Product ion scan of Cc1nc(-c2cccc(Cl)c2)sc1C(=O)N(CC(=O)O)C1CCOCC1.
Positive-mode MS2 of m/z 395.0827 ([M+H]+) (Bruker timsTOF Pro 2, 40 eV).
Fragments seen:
138.011 4
154.972 8
207.999 12 [C10H7ClNS+]
210.015 30 [C10H9ClNS+]
235.994 86 [C11H7ClNOS+]
254.004 18
265.020 100 [C12H10ClN2OS+]
267.035 7 [C12H12ClN2OS+]
311.025 41 [C13H12ClN2O3S+]
351.092 3 [C17H20ClN2O2S+]
395.084 24 [C18H20ClN2O4S+]
Ion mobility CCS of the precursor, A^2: 195.6
